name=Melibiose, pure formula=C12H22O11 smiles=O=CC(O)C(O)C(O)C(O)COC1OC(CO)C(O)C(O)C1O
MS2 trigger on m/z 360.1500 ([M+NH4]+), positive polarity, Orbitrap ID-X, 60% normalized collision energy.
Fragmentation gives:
(43.0178,0.11) <C2H3O+>, (45.0334,0.14) <C2H5O+>, (53.0384,0.04) <C4H5+>, (55.0180,0.03) <C3H3O+>, (57.0333,0.10) <C3H5O+>, (61.0282,0.92) <C2H5O2+>, (69.0333,0.24) <C4H5O+>, (73.0282,0.28) <C3H5O2+>
(81.0332,0.06) <C5H5O+>, (85.0282,1.00) <C4H5O2+>, (87.0440,0.03) <C4H7O2+>, (91.0387,0.19) <C3H7O3+>, (91.0539,0.03), (96.0443,0.02), (97.0282,0.30) <C5H5O2+>, (99.0440,0.03) <C5H7O2+>
(109.0283,0.07) <C6H5O2+>, (127.0387,0.07) <C6H7O3+>
